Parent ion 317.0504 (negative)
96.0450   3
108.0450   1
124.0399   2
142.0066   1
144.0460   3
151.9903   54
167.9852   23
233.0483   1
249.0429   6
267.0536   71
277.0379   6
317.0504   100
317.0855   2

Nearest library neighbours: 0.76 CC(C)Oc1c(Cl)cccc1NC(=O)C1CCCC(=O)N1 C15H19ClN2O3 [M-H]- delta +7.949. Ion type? [M-H]-. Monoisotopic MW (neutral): 318.0583. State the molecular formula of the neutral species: C13H13ClF2N2O3. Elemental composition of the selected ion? C13H12ClF2N2O3-. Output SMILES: O=C1CCCC(C(=O)Nc2ccc(Cl)cc2OC(F)F)N1. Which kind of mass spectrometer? Orbitrap ID-X. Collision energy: NCE 20.
